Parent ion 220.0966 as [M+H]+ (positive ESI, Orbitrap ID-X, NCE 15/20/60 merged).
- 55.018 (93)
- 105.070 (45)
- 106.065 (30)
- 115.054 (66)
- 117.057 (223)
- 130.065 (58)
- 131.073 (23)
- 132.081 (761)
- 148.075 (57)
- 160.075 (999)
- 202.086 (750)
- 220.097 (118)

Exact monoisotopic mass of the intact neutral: 219.0895. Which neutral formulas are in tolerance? C10H15F2NS (0.0 ppm), C12H13NO3 (-1.0 ppm), C7H14ClN5O (+2.9 ppm), C7H13F4NO2 (+4.9 ppm); 5 CHNOPSFCl formulas within 5 ppm. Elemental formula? C12H13NO3. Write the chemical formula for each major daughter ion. 202.086 C12H12NO2+, 160.075 C10H10NO+, 148.075 C9H10NO+, 132.081 C9H10N+, 130.065 C9H8N+, 117.057 C8H7N+, 115.054 C9H7+, 55.018 C3H3O+. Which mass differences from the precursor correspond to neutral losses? H2O (water) to 202.086, C2H4O2 (acetic acid) to 160.075. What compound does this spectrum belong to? 3-(2-oxo-1,2,3,4-tetrahydroquinolin-1-yl)propanoic acid. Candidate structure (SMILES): O=C(O)CCN1C(=O)CCc2ccccc21.
